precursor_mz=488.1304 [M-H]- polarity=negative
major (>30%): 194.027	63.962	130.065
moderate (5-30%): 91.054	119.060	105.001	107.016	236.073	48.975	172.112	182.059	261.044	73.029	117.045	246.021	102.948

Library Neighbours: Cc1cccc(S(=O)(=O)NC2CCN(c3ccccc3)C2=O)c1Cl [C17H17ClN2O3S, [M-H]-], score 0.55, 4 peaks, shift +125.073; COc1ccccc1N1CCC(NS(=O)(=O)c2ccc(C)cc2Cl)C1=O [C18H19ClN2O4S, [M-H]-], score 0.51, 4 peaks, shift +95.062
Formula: C23H27N3O5S2
Fragments: 236.073 C12H14NO2S-, 119.060 C7H7N2-, 107.016 C3H7O2S-, 105.001 C3H5O2S-, 63.962 O2S-
Smiles: CCCS(=O)(=O)c1c(S(=O)(=O)CCC)c2c(C)cccn2c1C(=O)NN=Cc1ccccc1
Instrument: Orbitrap ID-X
Collision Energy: NCE 60
